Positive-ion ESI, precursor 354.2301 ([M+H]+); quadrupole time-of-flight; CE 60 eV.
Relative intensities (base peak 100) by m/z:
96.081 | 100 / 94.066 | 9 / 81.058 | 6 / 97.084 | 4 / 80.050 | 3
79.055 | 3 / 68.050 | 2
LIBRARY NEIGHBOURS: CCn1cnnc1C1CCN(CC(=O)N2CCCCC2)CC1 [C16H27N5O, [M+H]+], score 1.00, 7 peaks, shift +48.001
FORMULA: C20H27N5O
PRECURSOR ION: C20H28N5O+
FRAGMENTS: 96.081 C6H10N+; 94.066 C6H8N+; 81.058 C5H7N+
SMILES: C1CC(c2nncn2CC)CCN1CC(=O)N1c2ccccc2CC1C
